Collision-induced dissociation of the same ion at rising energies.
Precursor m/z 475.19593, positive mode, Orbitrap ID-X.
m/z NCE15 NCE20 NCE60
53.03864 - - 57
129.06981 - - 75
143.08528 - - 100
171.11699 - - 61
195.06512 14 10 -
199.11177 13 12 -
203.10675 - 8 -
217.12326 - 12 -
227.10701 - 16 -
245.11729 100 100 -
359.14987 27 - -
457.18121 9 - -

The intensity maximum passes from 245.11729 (C15H17O3+) at low energy to 143.08528 (C11H11+) at high energy.
Ionization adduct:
[M+H]+
Assign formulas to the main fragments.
359.14987 C20H23O6+; 245.11729 C15H17O3+; 227.10701 C15H15O2+; 217.12326 C14H17O2+; 199.11177 C14H15O+; 195.06512 C10H11O4+; 171.11699 C13H15+; 143.08528 C11H11+
Elemental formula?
C25H30O9
Report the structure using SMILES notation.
C=C1CC(OC(=O)C(=CCO)COC(=O)C(C)=CCO)C2C(=C)C(=O)OC2C2C(C)C(=O)CC12
Known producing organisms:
Perityle vaseyi, Perityle emoryi
